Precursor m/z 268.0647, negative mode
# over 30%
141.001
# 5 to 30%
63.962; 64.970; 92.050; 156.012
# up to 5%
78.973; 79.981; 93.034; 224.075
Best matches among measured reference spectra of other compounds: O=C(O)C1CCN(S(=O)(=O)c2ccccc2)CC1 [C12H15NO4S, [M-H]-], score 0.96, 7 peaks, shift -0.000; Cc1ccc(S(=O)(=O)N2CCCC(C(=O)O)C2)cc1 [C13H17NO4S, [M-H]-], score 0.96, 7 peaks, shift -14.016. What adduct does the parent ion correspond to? [M-H]-. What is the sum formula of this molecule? C12H15NO4S. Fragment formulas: 156.012 C6H6NO2S-, 141.001 C6H5O2S-, 92.050 C6H6N-, 64.970 HO2S-, 63.962 O2S-. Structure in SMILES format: O=C(O)C1CCCN(S(=O)(=O)c2ccccc2)C1. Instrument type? Orbitrap ID-X. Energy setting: NCE 60.
